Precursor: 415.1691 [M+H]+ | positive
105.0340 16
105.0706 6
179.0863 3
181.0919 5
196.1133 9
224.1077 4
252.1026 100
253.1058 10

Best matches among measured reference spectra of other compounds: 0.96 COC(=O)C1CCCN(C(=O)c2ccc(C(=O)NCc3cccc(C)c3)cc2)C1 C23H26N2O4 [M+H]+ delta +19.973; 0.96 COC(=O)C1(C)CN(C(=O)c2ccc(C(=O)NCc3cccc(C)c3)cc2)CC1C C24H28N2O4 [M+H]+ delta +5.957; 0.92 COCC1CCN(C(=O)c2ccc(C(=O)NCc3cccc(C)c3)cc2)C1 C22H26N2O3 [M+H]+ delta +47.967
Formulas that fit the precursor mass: C20H20F2N6O2 (+0.6 ppm), C22H26N2O4S (+1.2 ppm), C18H19F5N6 (+6.5 ppm), C23H24F2N2OS (+9.9 ppm); 155 CHNOPSFCl formulas within 10 ppm
Molecular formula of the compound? C22H26N2O4S
Annotate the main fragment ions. 252.1026 C16H14NO2+; 196.1133 C14H14N+; 105.0340 C7H5O+
Rings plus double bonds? 11
Elucidated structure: C1CCN(C(=O)c2ccc(C(=O)NCc3cccc(C)c3)cc2)CC1S(C)(=O)=O
Which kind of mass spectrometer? Bruker timsTOF Pro 2
CE: 40 eV
CCS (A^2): 211.2
